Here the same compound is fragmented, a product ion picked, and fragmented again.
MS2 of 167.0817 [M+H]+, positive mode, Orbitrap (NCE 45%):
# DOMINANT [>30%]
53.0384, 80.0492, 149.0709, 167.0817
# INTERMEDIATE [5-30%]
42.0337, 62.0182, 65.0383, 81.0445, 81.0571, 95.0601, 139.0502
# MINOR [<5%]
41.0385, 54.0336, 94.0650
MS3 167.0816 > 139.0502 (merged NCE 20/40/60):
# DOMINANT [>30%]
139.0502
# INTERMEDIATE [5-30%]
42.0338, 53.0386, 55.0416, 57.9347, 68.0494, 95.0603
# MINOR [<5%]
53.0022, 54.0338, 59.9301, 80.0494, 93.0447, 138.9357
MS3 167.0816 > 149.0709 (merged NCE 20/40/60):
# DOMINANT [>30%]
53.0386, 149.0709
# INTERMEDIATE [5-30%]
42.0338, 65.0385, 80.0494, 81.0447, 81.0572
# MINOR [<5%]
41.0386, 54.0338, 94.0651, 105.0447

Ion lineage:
C8H11N2O2+ -(C2H4)-> C6H7N2O2+
C8H11N2O2+ -(H2O)-> C8H9N2O+
1. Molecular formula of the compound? C8H10N2O2
2. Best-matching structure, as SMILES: O=C(O)c1cc(C2CC2)n(C)n1
3. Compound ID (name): 5-cyclopropyl-1-methyl-1h-pyrazole-3-carboxylic acid
